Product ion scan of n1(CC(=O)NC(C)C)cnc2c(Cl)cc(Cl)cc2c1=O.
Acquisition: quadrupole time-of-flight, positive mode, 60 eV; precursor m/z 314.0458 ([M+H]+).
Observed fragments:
strong (>30%): 214.978 [C8H5Cl2N2O+] 171.972
medium (5-30%): 159.972 123.996 196.968 [C8H3Cl2N2+] 187.967 169.957 151.990 199.967 144.961 133.980
